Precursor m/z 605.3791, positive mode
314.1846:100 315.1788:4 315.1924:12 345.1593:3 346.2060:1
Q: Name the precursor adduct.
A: [2M+Na]+
Q: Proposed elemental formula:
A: C16H25N3O2
Q: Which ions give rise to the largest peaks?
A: 314.1846 C16H25N3NaO2+
Q: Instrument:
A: Bruker timsTOF Pro 2
Q: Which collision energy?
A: 20 eV
Q: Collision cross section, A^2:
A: 248.2
